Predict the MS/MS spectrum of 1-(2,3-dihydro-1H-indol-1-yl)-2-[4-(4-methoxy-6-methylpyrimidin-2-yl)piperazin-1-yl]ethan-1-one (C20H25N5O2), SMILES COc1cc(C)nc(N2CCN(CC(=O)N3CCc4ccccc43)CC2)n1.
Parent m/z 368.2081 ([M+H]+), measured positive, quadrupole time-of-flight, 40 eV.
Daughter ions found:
strong (>30%): 166.0981 192.1137
medium (5-30%): 82.0658 140.0824 221.1405
weak (<5%): 109.0766 123.0558 132.0813 152.0827 164.0828 178.0984 190.0981
CCS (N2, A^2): 196.8
